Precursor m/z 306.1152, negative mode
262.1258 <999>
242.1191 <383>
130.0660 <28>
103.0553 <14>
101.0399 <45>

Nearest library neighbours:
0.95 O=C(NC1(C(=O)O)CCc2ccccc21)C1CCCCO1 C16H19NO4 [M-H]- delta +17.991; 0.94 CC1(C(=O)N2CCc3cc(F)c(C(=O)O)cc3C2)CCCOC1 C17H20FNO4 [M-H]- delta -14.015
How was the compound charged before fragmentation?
[M-H]-
Which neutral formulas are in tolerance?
C16H18FNO4 (+1.6 ppm), C12H17N7OS (+3.1 ppm), C9H15F2N7O3 (+6.6 ppm), C6H17ClF3N9 (-7.4 ppm), C16H19ClFN3 (-8.7 ppm); 35 CHNOPSFCl formulas within 10 ppm
Formula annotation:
C16H18FNO4
Which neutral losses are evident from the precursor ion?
CO2 (carbon dioxide) to 262.1258
Suggested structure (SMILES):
O=C(O)c1cc2c(cc1F)CCN(C(=O)C1CCOCC1)C2
Instrument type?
Bruker timsTOF Pro 2
Energy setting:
stepped 20/40/60 eV
Collision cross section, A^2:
181.8
